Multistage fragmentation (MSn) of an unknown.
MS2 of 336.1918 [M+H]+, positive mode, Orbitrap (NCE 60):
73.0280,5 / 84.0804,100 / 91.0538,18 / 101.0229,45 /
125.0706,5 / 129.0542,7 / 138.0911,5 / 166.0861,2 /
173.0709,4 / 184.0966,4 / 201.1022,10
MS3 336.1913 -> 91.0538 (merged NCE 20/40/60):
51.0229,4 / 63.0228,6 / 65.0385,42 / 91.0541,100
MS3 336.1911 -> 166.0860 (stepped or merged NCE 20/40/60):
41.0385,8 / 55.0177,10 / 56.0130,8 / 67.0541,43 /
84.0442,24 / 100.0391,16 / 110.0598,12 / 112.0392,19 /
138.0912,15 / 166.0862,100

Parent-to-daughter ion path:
C17H26N3O4+ -(C8H14N2O2)-> C9H12NO2+
Candidate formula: C17H25N3O4
Compound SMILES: CCOC(=O)CCC(=O)N1CCCC(Oc2nc(C)cc(C)n2)C1
